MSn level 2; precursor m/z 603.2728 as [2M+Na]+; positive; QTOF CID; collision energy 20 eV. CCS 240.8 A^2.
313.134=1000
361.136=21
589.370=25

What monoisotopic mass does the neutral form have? 290.1431
Chemical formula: C16H19FN2O2
